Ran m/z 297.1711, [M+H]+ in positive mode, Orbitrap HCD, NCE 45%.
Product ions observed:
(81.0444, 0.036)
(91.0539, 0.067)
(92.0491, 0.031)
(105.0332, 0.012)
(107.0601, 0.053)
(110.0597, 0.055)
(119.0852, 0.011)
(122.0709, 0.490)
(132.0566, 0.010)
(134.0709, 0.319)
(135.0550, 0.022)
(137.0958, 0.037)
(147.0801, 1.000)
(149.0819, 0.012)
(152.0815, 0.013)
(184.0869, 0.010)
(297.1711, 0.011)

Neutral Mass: 296.1637
Precursor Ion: C17H21N4O+
Diagnostic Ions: 91.0539 = benzyl/tropylium
Formula: C17H20N4O
Rdbe: 10
Smiles: CC(C)c1ccc(C(=O)N2CCc3nc(N)ncc3C2)cc1
